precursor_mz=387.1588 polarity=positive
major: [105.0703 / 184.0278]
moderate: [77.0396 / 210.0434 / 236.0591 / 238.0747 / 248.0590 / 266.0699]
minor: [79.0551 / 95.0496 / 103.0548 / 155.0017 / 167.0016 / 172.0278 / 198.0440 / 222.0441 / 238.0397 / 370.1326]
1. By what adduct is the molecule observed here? [M+H]+
2. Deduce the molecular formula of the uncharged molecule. C20H23ClN4O2
3. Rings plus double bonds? 11
4. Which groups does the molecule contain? amide, benzene ring, pyridine, piperidine, aryl chloride
5. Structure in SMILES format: Cc1ccc(CNC(=O)C2CCN(c3ncc(C(N)=O)cc3Cl)CC2)cc1
6. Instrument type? Bruker timsTOF Pro 2
7. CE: 40 eV
8. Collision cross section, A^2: 195.3
